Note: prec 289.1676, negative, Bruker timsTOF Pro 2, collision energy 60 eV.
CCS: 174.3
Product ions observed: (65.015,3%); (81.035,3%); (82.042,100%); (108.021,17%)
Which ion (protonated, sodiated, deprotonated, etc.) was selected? [M-H]-. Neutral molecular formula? C15H22N4O2. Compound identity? 2-[(cyclopent-3-en-1-yl)formamido]-4-methyl-N-(1H-pyrazol-3-yl)pentanamide. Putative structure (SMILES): CC(C)CC(NC(=O)C1CC=CC1)C(=O)Nc1cc[nH]n1.
